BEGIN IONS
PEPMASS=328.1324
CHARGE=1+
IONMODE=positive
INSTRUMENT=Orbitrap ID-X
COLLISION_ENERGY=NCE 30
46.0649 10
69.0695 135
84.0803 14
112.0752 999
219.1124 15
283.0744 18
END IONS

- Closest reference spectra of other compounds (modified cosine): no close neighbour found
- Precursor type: [M+H]+
- Possible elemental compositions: C14H21N3O4S (-0.5 ppm), C13H23ClFNO5 (+0.7 ppm), C11H19F2N3O6 (+2.8 ppm), C16H22ClNO4 (+4.2 ppm); 24 CHNOPSFCl formulas within 5 ppm
- Give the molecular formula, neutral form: C14H21N3O4S
- The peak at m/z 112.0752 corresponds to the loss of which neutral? C8H12N2O3S
- Any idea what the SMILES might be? c1ccc(OC(=O)N2CCCCC2)cc1NS(=O)(=O)N(C)C
